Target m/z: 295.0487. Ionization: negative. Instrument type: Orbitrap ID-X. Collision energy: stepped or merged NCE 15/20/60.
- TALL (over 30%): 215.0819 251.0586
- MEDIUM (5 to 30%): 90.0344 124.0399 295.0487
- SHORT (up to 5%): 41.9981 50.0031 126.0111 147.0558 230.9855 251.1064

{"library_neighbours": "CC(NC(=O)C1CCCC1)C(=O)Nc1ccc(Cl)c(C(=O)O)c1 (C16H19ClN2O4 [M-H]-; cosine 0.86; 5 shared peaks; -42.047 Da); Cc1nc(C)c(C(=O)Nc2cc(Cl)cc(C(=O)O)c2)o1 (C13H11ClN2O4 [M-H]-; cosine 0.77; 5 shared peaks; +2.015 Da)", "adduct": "[M-H]-", "formula": "C13H13ClN2O4", "rdbe": "8", "smiles": "O=C(CNC(=O)C1CC1)Nc1ccc(Cl)c(C(=O)O)c1"}
